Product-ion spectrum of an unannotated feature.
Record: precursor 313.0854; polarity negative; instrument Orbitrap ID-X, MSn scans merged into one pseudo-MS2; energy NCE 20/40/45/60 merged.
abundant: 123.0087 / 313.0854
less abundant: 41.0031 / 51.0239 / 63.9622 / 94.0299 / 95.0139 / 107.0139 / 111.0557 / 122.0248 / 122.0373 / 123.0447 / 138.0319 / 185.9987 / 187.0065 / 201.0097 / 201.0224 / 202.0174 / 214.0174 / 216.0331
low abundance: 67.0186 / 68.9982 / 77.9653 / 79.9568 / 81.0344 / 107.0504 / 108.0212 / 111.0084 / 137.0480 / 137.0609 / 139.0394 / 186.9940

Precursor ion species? [M-H]-. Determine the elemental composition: C13H18N2O5S. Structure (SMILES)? COc1ccc(S(=O)(=O)NCC(=O)NC2CC2)cc1OC.
